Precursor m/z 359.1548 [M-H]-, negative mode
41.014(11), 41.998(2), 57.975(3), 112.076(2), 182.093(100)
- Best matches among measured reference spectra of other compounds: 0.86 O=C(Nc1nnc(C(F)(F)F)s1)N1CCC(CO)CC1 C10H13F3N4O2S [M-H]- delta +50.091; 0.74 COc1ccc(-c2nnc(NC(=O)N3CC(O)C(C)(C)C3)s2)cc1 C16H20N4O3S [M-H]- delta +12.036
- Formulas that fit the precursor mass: C9H26FN8O2PS (-0.1 ppm), C18H30ClO3P (-0.1 ppm), C18H24N4O2S (+0.2 ppm), C26H20N2 (-1.6 ppm), C20H25ClN2O2 (+4.5 ppm); 38 CHNOPSFCl formulas within 5 ppm
- What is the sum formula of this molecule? C18H24N4O2S
- Identify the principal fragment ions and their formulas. 41.014 CHN2-
- Any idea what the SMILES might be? CC(C)(c1ccccc1)c1nnc(NC(=O)N2CCCC(CO)C2)s1
- MS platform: Orbitrap ID-X
- Collision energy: NCE 60%
